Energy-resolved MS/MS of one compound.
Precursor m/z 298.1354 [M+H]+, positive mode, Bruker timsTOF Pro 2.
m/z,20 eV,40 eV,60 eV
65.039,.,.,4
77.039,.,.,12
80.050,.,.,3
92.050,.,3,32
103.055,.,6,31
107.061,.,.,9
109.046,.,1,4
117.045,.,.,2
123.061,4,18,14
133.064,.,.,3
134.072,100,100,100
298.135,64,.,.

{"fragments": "123.061 C8H8F+, 77.039 C6H5+", "formula": "C17H16FN3O", "name": "N-(1H-1,3-benzodiazol-2-yl)-3-(4-fluorophenyl)butanamide", "smiles": "CC(CC(=O)Nc1nc2ccccc2[nH]1)c1ccc(F)cc1"}
